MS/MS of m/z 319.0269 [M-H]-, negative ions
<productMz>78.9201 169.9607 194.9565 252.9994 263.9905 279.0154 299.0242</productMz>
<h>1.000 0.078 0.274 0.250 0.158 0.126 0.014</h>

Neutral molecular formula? C12H15BrF2N2O. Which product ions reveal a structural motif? 78.9201 = bromide. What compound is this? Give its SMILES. Cc1c(Br)cncc1C(=O)NC(C)(C)C(C)(F)F. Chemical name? 5-bromo-N-(3,3-difluoro-2-methylbutan-2-yl)-4-methylpyridine-3-carboxamide. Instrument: Bruker timsTOF Pro 2. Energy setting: 40 eV. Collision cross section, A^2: 159.5.
